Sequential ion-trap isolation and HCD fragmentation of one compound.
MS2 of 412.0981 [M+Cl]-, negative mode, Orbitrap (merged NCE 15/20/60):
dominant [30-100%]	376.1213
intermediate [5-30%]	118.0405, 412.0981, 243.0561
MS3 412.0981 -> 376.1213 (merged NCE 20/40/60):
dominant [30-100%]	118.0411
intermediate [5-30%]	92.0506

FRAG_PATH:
C20H16ClFN5O2- -(ClH)-> C20H15FN5O2-
1. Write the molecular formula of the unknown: C20H16FN5O2
2. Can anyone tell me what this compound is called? 2-(1H-1,2,3-benzotriazol-1-yl)-N-{[3-fluoro-4-(pyridin-3-yloxy)phenyl]methyl}acetamide
3. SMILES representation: O=C(Cn1nnc2ccccc21)NCc1ccc(Oc2cccnc2)c(F)c1
